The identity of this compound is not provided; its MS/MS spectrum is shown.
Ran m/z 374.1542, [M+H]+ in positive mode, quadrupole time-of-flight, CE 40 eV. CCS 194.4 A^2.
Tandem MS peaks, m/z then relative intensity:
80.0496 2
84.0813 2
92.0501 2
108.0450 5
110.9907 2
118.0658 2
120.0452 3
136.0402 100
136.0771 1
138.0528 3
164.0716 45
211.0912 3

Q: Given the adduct [M+H]+, what is the neutral mass? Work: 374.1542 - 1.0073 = 373.1469 Da.
A 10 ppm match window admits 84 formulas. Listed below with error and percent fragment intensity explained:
C12H23N9OS2 +0.6 ppm, 100%
C19H23N3O3S +2.4 ppm, 98%
C11H19N9O6 +2.9 ppm, 100%
C15H23N3O8 -4.3 ppm, 100%
Candidates C19H23N3O3S and C11H19N9O6 explain the spectrum equally; C19H23N3O3S is correct (+2.4 ppm, RDBE 10).
What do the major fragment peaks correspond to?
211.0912 C10H15N2OS+, loss of C9H9NO2
164.0716 C9H10NO2+, loss of C10H14N2OS
136.0402 C7H6NO2+, loss of C12H18N2OS
120.0452 C7H6NO+, loss of C12H18N2O2S
108.0450 C6H6NO+, loss of C13H18N2O2S
Each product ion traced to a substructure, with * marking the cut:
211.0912 *N1CCC(NC(=O)c2ccsc2)CC1
164.0716 *C(=O)c1ccc(C)nc1OCC
136.0402 *Oc1nc(C)ccc1C(*)=O
108.0450 *Oc1nc(C)ccc1*
Annotation: CCOc1nc(C)ccc1C(=O)N1CCC(NC(=O)c2ccsc2)CC1, C19H23N3O3S
